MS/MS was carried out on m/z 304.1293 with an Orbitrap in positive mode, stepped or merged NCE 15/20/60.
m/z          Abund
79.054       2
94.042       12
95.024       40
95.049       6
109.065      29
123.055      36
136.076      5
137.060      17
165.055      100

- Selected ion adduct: [M+H]+
- Neutral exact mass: 303.1219
- Candidate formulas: C15H17N3O4 (+0.4 ppm), C7H19ClFN7O3 (-0.6 ppm), C9H23Cl2N5O2 (-2.8 ppm), C10H18ClN7O2 (+3.2 ppm), C11H24F2NO2PS (-4.4 ppm); 19 CHNOPSFCl formulas within 5 ppm
- Molecular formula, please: C15H17N3O4
- Ion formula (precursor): C15H18N3O4+
- Top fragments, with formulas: 165.055 C9H9O3+, 123.055 C6H7N2O+, 95.024 C4H3N2O+
- Structure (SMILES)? CCn1cc(C(=O)NC(C(=O)O)c2ccc(OC)cc2)cn1
